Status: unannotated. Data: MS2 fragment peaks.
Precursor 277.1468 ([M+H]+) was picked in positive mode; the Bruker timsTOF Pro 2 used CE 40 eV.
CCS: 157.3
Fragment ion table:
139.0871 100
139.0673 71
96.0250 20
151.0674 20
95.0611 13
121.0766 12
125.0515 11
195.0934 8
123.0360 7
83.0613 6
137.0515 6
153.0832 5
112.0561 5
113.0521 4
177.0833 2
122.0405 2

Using [M+H]+, the arithmetic 277.1468 - 1.0073 gives 276.1395 Da for M.
Candidates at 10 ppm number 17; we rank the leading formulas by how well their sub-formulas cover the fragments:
C14H17FN4O +3.2 ppm, 97%
C9H20N6O2S +9.7 ppm, 85%
C11H18F2N4O2 -0.9 ppm, 82%
C12H22FN2O2P -2.8 ppm, 82%
Since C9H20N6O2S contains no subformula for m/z 195.0934, and C14H17FN4O yields C10H12FN2O+, the latter is preferred.
C14H17FN4O (+3.2 ppm, RDBE 8) gives the best fit to the product ions.
Reading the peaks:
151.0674 C8H8FN2+, loss of C6H10N2O
139.0871 C7H11N2O+, loss of C7H7FN2
139.0673 C7H8FN2+, loss of C7H10N2O
125.0515 C6H6FN2+, loss of C8H12N2O
96.0250 C5H3FN+, loss of C9H15N3O
Answer: 4-(5-fluoropyridin-2-yl)-2-[(4-methyl-1H-pyrazol-1-yl)methyl]morpholine; C14H17FN4O; Cc1cnn(CC2CN(c3ccc(F)cn3)CCO2)c1
